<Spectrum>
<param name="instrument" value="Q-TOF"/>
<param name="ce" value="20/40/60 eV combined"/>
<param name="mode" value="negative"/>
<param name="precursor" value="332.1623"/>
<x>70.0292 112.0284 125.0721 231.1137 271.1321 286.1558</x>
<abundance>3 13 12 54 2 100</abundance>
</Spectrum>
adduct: [M+HCOO]-
neutral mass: 287.1634
formula: C16H21N3O2
fragments: 286.1558 C16H20N3O2-; 125.0721 C6H9N2O-
name: 3-(3-ethyl-5-methyl-1,2-oxazol-4-yl)-1-(2-phenylpropan-2-yl)urea
smiles: CCc1noc(C)c1NC(=O)NC(C)(C)c1ccccc1
